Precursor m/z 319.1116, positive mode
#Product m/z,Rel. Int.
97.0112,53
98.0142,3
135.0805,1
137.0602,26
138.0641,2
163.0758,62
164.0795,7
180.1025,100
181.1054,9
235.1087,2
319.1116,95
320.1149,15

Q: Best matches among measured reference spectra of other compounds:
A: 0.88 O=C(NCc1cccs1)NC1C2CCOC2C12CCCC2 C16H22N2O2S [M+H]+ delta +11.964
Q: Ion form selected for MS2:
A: [M+H]+
Q: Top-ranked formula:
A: C16H18N2O3S
Q: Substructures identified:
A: methoxy; urea; benzene ring; thiophene
Q: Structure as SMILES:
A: COc1cccc2c1OCC(NC(=O)NCc1cccs1)C2
Q: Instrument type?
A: Bruker timsTOF Pro 2
Q: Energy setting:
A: 20 eV
Q: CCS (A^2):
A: 171.7
